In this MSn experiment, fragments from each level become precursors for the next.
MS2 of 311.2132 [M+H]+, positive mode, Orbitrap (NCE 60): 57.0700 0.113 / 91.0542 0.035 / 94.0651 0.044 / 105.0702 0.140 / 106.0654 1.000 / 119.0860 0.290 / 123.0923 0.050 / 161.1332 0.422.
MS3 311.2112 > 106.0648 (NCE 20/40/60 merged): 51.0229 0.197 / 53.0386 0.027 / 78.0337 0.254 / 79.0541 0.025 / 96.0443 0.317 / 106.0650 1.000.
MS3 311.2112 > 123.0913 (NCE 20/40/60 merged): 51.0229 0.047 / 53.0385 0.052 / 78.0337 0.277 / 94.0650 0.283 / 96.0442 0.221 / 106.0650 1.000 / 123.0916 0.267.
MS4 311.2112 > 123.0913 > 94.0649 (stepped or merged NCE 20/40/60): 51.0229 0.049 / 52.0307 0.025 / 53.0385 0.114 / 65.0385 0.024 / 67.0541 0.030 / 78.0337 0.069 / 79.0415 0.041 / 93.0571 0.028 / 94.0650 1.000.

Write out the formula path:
C20H27N2O+ -(C13H19NO)-> C7H8N+
C20H27N2O+ -(C13H16O)-> C7H11N2+ -(CH3N)-> C6H8N+
Q: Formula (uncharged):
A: C20H26N2O
Q: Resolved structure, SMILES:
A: CC(C(=O)NCCc1ccccn1)c1ccc(CC(C)C)cc1
